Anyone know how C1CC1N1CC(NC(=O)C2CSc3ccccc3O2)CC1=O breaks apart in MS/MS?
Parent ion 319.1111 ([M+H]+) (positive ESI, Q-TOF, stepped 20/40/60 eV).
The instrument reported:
96.045 <28> | 96.081 <346> | 124.076 <1000> |
151.022 <69> | 319.112 <185>
CCS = 171.0
